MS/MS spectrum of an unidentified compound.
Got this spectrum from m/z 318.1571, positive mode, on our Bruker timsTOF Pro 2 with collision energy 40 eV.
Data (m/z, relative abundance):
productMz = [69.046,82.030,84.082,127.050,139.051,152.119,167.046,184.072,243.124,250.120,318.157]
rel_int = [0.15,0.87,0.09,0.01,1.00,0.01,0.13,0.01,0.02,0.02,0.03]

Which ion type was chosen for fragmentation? [M+H]+
What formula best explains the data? C15H19N5O3
What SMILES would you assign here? n1(C)c(=O)ccn(CC(=O)NC2CCCC2n2ccnc2)c1=O
